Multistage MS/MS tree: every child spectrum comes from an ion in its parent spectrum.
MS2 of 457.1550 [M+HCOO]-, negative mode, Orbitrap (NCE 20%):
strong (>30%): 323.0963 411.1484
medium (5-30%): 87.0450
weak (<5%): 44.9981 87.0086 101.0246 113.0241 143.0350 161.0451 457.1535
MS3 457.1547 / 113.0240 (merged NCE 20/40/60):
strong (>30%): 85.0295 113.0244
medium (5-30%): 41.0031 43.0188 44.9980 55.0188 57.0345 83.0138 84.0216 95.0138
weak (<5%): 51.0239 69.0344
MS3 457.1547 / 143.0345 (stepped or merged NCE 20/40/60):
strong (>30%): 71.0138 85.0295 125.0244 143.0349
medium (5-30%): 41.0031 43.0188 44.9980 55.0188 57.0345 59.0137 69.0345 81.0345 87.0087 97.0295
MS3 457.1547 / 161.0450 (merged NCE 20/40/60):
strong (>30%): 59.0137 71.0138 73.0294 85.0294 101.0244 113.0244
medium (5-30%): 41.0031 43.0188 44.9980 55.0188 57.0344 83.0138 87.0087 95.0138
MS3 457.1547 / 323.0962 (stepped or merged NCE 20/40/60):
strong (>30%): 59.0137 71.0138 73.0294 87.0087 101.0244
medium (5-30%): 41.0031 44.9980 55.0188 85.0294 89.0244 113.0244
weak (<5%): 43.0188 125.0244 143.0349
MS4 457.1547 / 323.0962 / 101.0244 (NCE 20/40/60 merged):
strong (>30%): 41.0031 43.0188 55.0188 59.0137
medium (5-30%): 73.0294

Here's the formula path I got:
C17H29O14-, minus C12H24O11 gives C5H5O3-
C17H29O14-, minus C11H22O10 gives C6H7O4-
C17H29O14-, minus C11H20O9 gives C6H9O5-
C17H29O14-, minus C5H10O4 gives C12H19O10-, minus C8H14O7 gives C4H5O3-
formula	C16H28O12
class	Organooxygen compounds / Carbohydrates and carbohydrate conjugates
smiles	CC(C)C(=O)OCC1OC(OC2OC(CO)C(O)C(O)C2O)C(O)C(O)C1O
